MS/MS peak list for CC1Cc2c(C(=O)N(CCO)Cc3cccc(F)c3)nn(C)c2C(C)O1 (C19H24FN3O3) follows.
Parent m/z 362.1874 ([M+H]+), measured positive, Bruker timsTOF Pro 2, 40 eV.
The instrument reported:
* 275.1565 -> 3
* 236.1396 -> 3 C12H18N3O2+
* 231.1300 -> 2
* 193.0979 -> 100
* 192.1137 -> 3
* 191.0817 -> 2 C10H11N2O2+
* 152.0877 -> 7 C9H11FN+
* 149.0715 -> 49 C8H9N2O+
* 109.0450 -> 44 C7H6F+
Ion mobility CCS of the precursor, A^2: 188.3
